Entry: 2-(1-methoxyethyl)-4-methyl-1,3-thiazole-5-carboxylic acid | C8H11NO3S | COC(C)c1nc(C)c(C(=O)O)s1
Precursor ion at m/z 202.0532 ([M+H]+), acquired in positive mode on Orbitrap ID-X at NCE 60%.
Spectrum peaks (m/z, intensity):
44.9792:924,54.0336:210,59.0489:43,70.9947:219,72.0026:26,73.0104:999,126.0371:453,170.0273:91
